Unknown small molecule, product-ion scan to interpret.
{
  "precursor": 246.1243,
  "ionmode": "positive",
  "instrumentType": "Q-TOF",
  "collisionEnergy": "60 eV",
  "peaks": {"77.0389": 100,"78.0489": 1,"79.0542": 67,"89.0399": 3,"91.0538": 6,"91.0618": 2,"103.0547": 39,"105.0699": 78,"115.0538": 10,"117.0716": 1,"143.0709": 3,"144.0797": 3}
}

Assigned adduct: [M+H]+. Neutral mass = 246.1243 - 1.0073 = 245.1170 Da.
With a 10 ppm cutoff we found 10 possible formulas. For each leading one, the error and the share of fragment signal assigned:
C10H16FN3O3 -2.2 ppm, 83%
C13H15N3O2 +2.4 ppm, 100%
C11H20NO3P -4.3 ppm, 82%
C13H15N3O2 accounts for the largest share of fragment intensity and is selected (+2.4 ppm, RDBE 8).
Explaining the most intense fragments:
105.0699 C8H9+, loss of C5H7N3O2
103.0547 C8H7+, loss of C5H9N3O2
91.0538 C7H7+, loss of C6H9N3O2; benzyl/tropylium
79.0542 C6H7+, loss of C7H9N3O2
77.0389 C6H5+, loss of C7H11N3O2; phenyl
Matched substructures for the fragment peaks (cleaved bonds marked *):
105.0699 *Cc1ccc(C)cc1
103.0547 *Cc1ccc(C)cc1
91.0538 *c1ccc(C)cc1
79.0542 *c1ccc(*)cc1
Match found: C13H15N3O2 / Cc1ccc(CNC(=O)Nc2cc(C)on2)cc1
